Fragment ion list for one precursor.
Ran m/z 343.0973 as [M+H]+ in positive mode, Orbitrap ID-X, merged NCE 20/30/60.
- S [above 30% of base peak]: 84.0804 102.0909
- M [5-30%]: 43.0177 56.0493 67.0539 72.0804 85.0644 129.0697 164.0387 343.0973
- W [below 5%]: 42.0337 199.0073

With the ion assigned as [M+H]+, the free molecule has mass 343.0973 - 1.0073 = 342.0900.
Accurate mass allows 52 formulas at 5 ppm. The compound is C16H20Cl2N2O2 (-0.5 ppm, 7 rings plus double bonds).
Given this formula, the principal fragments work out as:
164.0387 C10H9Cl+, loss of C6H12ClN2O2
129.0697 C10H9+, loss of C6H12Cl2N2O2
102.0909 C5H12NO+, loss of C11H9Cl2NO
85.0644 C5H9O+, loss of C11H12Cl2N2O
84.0804 C5H10N+, loss of C11H11Cl2NO2
72.0804 C4H10N+, loss of C12H11Cl2NO2
43.0177 C2H3O+, loss of C14H18Cl2N2O
Match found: C16H20Cl2N2O2 / CC1OCCC1NC(=O)NC1CC(c2ccc(Cl)c(Cl)c2)C1
